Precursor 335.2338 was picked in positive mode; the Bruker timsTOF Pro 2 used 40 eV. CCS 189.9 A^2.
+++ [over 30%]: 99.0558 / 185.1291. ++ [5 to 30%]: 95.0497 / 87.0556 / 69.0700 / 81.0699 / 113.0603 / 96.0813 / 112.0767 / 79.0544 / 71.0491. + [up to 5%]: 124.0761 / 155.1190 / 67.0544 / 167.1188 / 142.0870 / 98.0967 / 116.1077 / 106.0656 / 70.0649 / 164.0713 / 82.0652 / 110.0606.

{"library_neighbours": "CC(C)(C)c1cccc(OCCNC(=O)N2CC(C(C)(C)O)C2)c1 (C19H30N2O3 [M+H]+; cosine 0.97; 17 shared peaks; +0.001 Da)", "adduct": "[M+H]+", "formula": "C19H30N2O3", "fragments": "185.1291 C9H17N2O2+; 99.0558 C4H7N2O+; 95.0497 C6H7O+; 87.0556 C3H7N2O+; 69.0700 C5H9+", "smiles": "O=C(NCCOc1ccccc1C(C)(C)C)N1CC(C(C)(C)O)C1"}
